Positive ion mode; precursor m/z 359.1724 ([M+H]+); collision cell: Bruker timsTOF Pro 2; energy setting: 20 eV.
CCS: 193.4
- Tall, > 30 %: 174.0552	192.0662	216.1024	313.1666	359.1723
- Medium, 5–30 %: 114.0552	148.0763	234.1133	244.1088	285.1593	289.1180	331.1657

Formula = C18H22N4O4
Smiles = Cc1c(C(=O)N2CCCC2C(=O)O)nnn1-c1ccc(OC(C)C)cc1
Name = 1-{5-methyl-1-[4-(propan-2-yloxy)phenyl]-1H-1,2,3-triazole-4-carbonyl}pyrrolidine-2-carboxylic acid
